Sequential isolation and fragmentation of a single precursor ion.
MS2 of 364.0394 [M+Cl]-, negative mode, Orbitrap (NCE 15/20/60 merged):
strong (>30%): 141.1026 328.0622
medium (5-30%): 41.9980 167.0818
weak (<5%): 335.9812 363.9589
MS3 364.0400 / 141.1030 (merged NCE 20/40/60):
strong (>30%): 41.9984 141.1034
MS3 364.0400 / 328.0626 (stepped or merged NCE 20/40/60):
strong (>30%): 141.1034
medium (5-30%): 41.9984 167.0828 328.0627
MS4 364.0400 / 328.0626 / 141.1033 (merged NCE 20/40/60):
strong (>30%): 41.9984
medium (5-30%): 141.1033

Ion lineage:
C14H17Cl3N3O2-, minus C7H4Cl3NO gives C7H13N2O-
C14H17Cl3N3O2-, minus ClH gives C14H16Cl2N3O2-, minus C7H3Cl2NO gives C7H13N2O-
Which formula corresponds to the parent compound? C14H17Cl2N3O2. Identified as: 2-(cyclohexylcarbonyl)-N-(3,4-dichlorophenyl)hydrazinecarboxamide. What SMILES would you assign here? O=C(NNC(=O)C1CCCCC1)Nc1ccc(Cl)c(Cl)c1.
